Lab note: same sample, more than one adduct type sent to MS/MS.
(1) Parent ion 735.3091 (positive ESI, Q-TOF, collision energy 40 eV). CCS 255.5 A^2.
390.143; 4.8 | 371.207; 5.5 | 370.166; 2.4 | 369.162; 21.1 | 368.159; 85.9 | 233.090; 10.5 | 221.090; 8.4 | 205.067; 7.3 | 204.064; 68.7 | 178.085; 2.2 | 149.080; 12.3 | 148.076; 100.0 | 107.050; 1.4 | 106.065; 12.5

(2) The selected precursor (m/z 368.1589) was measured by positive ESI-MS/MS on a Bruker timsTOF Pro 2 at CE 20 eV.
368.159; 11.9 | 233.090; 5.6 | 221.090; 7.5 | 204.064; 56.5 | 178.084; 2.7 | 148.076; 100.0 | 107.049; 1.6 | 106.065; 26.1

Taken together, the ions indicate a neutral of 367.1509 from 735.3091 as [2M+H]+; 367.1516 from 368.1589 as [M+H]+.
formula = C18H20F3N3O2
fragments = from the [2M+H]+ precursor, 204.064 C9H9F3NO+; 148.076 C9H10NO+; 106.065 C7H8N+
smiles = CC(=O)Nc1ccc(CNC(=O)c2cc(C)n(CC(F)(F)F)c2C)cc1
